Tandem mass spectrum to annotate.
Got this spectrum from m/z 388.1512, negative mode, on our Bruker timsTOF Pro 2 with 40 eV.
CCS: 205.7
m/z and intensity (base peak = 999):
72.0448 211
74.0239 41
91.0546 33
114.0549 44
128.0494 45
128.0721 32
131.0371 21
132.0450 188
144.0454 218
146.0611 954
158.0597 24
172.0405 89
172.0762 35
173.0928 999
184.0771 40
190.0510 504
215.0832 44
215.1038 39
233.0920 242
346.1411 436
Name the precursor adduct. [M-H]-
Deduce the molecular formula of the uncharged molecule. C19H23N3O6
What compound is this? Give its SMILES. CC(=O)N(CC(=O)O)CC1CN(C(=O)CN2Cc3ccccc3C2=O)CCO1
